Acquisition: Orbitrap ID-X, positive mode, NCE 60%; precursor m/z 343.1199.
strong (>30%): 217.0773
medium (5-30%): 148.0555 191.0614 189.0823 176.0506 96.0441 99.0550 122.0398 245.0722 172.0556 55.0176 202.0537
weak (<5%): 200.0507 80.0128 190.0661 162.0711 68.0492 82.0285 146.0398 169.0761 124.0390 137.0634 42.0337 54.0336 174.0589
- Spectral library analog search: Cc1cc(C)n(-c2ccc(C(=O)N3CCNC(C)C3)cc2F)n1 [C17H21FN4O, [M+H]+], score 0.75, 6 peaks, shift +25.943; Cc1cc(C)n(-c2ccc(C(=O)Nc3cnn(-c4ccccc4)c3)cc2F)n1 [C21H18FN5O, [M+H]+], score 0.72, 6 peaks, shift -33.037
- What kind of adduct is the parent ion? [M+H]+
- Which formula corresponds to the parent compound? C17H15FN4O3
- Give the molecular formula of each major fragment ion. 245.0722 C13H10FN2O2+; 217.0773 C12H10FN2O+; 191.0614 C10H8FN2O+; 189.0823 C11H10FN2+; 99.0550 C4H7N2O+
- What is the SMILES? Cc1cc(NC(=O)C(C)n2nc(-c3ccc(F)cc3)ccc2=O)on1
